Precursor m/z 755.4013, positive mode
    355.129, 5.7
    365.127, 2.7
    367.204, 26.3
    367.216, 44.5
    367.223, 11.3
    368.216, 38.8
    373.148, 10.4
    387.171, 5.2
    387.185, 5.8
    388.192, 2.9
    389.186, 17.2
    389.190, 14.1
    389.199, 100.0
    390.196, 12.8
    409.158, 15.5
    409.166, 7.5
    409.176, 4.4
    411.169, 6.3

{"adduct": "[2M+Na]+", "neutral_mass": "366.2056", "formula": "C21H26N4O2", "instrument": "Bruker timsTOF Pro 2", "collision_energy": "20 eV", "ccs": "265.9"}
